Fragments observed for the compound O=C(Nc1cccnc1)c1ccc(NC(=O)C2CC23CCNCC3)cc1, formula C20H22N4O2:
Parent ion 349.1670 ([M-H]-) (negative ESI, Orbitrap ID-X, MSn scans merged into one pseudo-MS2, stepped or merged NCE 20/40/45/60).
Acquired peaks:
mz,intensity
41.9983,6
65.0144,3
66.0349,3
92.0505,74
93.0458,53
119.0252,12
210.0675,2
212.0827,100
229.1345,5
349.1669,58
